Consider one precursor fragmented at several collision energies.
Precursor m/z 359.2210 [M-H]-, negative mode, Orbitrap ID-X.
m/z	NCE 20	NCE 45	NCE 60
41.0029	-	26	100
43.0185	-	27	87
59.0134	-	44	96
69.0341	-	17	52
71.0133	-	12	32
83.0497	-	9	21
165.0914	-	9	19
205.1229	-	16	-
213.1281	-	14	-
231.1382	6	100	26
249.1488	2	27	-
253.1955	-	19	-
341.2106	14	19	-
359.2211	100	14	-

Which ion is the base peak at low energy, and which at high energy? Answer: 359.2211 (C22H31O4-) and 41.0029 (C2HO-), respectively.
FORMULA	C22H32O4
NAME	Iloprost
SMILES	CC#CCC(C)C(O)C=CC1C(O)CC2CC(=CCCCC(=O)O)CC21
